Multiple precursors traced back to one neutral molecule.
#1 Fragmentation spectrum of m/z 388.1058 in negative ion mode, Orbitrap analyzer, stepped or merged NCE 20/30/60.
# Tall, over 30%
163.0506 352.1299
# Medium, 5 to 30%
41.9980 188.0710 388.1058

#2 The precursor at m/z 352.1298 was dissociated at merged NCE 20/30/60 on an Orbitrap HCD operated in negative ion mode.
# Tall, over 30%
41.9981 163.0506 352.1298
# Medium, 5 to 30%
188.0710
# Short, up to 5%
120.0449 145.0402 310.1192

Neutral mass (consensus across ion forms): 353.1364 from 388.1058 as [M+Cl]-; 353.1371 from 352.1298 as [M-H]-
{"formula": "C19H19N3O4", "fragments": "from the [M-H]- precursor, 188.0710 C11H10NO2-; 163.0506 C8H7N2O2-; 41.9981 CNO-", "smiles": "COc1cccc(N2CC(NC(=O)c3cccc(C(N)=O)c3)CC2=O)c1"}
